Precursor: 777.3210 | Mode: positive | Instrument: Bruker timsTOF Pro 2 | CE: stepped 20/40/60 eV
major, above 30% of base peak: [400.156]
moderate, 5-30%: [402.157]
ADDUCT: [2M+Na]+
NEUTRAL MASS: 377.1661
FORMULA: C20H27NO4S
FRAGMENTS: 400.156 C20H27NNaO4S+
